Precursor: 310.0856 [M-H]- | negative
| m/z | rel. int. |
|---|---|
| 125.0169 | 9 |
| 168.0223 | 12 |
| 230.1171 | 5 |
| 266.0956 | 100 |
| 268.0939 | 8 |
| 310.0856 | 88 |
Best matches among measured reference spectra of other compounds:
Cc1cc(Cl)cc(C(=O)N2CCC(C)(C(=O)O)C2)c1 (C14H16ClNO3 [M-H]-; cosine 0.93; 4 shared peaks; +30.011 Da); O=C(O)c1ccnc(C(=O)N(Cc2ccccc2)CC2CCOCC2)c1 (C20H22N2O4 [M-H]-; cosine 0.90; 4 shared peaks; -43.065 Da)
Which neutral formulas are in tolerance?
C15H18ClNO4 (+1.4 ppm), C19H12F3N (+2.2 ppm), C13H14FN3O5 (+3.6 ppm), C9H18F4NO4P (+6.2 ppm), C8H15ClFN7O3 (+6.4 ppm); 50 CHNOPSFCl formulas within 10 ppm
What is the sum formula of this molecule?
C15H18ClNO4
Functional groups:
carboxylic acid; amide; benzene ring; aryl chloride
Elucidated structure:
Cc1cc(C(=O)NC(C(=O)O)C2CCOCC2)ccc1Cl
Instrument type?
Bruker timsTOF Pro 2
Collision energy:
20 eV
Collision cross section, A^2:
178.8
